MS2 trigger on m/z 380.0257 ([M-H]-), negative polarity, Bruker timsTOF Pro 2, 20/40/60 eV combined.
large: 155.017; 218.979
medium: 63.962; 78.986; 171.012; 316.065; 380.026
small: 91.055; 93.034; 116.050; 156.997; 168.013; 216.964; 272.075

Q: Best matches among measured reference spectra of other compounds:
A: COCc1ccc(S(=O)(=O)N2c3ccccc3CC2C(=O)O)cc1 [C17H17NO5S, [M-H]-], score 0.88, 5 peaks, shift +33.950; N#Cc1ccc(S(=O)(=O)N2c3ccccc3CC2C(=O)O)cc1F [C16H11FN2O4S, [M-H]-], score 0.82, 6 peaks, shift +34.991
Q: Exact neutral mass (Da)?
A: 381.0341
Q: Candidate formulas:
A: C13H12F4N3O2PS (+1.5 ppm), C16H15NO6S2 (-2.9 ppm), C11H13ClFN5O5S (+5.2 ppm), C14H18ClFNO4PS (-9.7 ppm); 171 CHNOPSFCl formulas within 10 ppm
Q: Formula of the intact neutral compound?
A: C16H15NO6S2
Q: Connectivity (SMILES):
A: c1ccc2c(c1)CC(C(=O)O)N2S(=O)(=O)c1ccccc1S(C)(=O)=O
Q: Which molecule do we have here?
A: 1-(2-methanesulfonylbenzenesulfonyl)-2,3-dihydro-1H-indole-2-carboxylic acid
